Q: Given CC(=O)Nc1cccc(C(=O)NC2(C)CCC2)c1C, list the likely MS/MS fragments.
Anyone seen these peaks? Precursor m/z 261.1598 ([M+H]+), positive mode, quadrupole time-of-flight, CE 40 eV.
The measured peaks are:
mz|int|Annotation
69.070|3.4|C5H9+
77.039|11.6|C6H5+
79.054|14.6|
91.056|4.5|C7H7+
93.058|29.0|C6H7N+
106.066|60.3|C7H8N+
107.050|23.3|
108.081|100.0|C7H10N+
132.081|3.9|C9H10N+
134.061|95.8|C8H8NO+
148.077|48.4|C9H10NO+
150.092|26.0|C9H12NO+
176.072|71.9|C10H10NO2+
Ion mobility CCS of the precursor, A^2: 165.0
